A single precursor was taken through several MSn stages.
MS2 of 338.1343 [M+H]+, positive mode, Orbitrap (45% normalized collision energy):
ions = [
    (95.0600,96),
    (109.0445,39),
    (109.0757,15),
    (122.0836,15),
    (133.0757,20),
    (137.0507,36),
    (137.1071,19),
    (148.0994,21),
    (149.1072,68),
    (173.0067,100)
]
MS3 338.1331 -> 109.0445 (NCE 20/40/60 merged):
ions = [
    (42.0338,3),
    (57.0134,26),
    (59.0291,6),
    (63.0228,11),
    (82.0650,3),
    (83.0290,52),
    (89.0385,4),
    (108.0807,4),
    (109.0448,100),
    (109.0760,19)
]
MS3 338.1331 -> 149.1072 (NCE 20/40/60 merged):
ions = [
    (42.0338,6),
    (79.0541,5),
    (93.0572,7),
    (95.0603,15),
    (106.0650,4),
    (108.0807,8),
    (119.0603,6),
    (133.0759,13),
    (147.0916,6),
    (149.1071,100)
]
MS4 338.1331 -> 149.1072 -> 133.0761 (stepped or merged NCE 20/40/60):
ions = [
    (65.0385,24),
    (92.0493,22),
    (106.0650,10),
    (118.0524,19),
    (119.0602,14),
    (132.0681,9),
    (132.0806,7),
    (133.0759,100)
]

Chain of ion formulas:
C16H21FN3O2S+ -(C9H15N3O2S)-> C7H6F+
C16H21FN3O2S+ -(C7H8FNO2S)-> C9H13N2+ -(CH4)-> C8H9N2+
Q: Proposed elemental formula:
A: C16H20FN3O2S
Q: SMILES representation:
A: Cc1cc(F)ccc1S(=O)(=O)N1CCCC(c2cnn(C)c2)C1
